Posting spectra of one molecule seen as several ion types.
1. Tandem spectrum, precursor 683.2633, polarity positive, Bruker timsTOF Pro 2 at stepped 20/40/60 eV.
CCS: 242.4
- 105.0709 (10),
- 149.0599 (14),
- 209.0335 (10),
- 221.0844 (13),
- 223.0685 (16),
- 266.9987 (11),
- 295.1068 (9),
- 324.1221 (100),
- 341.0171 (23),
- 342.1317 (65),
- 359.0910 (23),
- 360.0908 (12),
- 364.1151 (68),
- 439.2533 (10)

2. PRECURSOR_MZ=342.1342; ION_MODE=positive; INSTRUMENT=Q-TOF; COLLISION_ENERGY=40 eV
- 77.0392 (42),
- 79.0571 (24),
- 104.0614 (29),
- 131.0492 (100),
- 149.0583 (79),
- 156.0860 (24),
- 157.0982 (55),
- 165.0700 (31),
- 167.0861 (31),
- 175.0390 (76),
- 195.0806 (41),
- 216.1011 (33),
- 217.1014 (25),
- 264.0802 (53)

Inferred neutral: 341.1280 from 683.2633 as [2M+H]+, 341.1269 from 342.1342 as [M+H]+
{"formula": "C19H19NO5", "fragments": "from the [M+H]+ precursor, 264.0802 C17H12O3+; 175.0390 C10H7O3+; 149.0583 C9H9O2+; 131.0492 C9H7O+; 77.0392 C6H5+", "smiles": "CC1Oc2ccccc2OC1C(=O)NCCc1cccc(C(=O)O)c1", "name": "3-{2-[(3-methyl-2,3-dihydro-1,4-benzodioxin-2-yl)formamido]ethyl}benzoic acid"}
